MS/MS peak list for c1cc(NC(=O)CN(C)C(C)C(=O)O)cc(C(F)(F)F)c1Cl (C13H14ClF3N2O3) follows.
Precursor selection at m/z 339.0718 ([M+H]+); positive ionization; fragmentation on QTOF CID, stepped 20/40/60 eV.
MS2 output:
strong (>30%): 88.076 116.071 293.067
medium (5-30%): 70.065 222.029 339.072
Ion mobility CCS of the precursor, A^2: 173.7
